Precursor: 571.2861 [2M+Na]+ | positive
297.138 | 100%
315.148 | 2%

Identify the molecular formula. C16H19FN2O
MS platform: Bruker timsTOF Pro 2
CE: 40 eV
Collision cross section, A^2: 228.7
